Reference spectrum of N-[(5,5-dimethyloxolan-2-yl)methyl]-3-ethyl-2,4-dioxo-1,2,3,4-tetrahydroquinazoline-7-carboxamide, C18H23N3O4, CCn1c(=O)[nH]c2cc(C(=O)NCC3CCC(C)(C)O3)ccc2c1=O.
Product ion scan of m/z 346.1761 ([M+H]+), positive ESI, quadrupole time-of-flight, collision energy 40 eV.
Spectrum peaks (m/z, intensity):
strong (>30%): 217.0613
medium (5-30%): 95.0857 161.0717 189.0666
weak (<5%): 118.0297 133.0403 161.0349 234.0868
Ion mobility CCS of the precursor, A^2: 264.4
